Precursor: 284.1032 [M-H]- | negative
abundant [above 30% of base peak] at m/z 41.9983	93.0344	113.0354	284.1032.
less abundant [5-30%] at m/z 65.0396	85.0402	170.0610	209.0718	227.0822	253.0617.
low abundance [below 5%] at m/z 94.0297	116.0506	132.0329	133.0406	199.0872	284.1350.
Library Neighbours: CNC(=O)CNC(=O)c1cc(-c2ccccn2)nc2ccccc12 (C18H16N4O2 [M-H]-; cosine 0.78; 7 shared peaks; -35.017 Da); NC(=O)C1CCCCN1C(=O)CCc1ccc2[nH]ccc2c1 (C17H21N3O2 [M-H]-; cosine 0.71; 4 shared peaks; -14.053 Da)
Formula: C15H15N3O3
Fragments: 253.0617 C14H9N2O3-; 227.0822 C13H11N2O2-; 209.0718 C13H9N2O-; 170.0610 C11H8NO-; 113.0354 C4H5N2O2-; 93.0344 C6H5O-; 85.0402 C3H5N2O-; 41.9983 CNO-
Diagnostic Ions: 41.9983 = cyanate
Smiles: CNC(=O)CNC(=O)c1ccnc(Oc2ccccc2)c1
Instrument: Orbitrap ID-X, MSn scans merged into one pseudo-MS2
Collision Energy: merged NCE 20/30/40/60
